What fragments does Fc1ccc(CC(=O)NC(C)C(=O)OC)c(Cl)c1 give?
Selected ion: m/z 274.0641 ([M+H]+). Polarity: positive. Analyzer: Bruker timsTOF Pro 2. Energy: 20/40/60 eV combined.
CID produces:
strong (>30%): 143.0066
medium (5-30%): 104.0712 107.0299 108.0374 214.0434
weak (<5%): 116.9907
